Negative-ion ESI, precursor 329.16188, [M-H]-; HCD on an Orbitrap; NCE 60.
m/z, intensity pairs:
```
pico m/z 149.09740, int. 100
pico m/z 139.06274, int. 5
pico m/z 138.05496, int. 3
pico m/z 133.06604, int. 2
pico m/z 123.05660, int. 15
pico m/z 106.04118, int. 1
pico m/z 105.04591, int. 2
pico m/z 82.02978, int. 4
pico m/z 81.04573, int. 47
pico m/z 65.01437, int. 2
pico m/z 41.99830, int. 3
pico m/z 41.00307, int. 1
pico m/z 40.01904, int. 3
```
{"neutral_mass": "330.1692", "precursor_ion": "C17H21N4O3-", "fragments": "149.09740 C10H13O-; 139.06274 C5H7N4O-; 81.04573 C4H5N2-", "diagnostic_ions": "41.99830 = cyanate", "formula": "C17H22N4O3", "rdbe": "9", "groups": "amide; benzene ring; pyrazole", "smiles": "Cc1ccc(C(C)C)c(OCC(=O)NNC(=O)c2cc(C)[nH]n2)c1"}
